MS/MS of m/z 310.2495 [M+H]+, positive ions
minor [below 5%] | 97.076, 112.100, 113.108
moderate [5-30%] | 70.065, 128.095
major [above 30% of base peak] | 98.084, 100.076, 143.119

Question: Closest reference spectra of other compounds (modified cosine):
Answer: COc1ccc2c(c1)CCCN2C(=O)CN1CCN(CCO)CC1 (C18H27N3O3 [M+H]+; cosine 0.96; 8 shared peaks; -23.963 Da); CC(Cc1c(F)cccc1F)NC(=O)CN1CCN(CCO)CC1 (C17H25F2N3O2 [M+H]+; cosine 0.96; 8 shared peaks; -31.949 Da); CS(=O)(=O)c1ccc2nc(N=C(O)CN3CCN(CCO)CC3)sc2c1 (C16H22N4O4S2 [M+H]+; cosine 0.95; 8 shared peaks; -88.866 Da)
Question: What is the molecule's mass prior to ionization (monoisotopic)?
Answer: 309.2416
Question: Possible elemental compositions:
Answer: C17H31N3O2 (+1.9 ppm), C12H32ClN7 (+4.7 ppm), C10H28FN9O (+6.9 ppm), C12H29F2N7 (-9.8 ppm); 7 CHNOPSFCl formulas within 10 ppm
Question: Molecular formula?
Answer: C17H31N3O2
Question: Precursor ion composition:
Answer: C17H32N3O2+
Question: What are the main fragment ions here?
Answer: 143.119 C7H15N2O+; 128.095 C6H12N2O+; 100.076 C5H10NO+; 98.084 C5H10N2+; 70.065 C4H8N+
Question: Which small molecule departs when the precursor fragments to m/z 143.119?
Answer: C10H17NO
Question: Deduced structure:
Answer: CCCN(C(=O)CN1CCN(CCO)CC1)C1=CCCCC1
Question: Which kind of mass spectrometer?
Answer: Bruker timsTOF Pro 2
Question: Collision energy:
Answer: 40 eV
Question: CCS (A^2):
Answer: 181.4
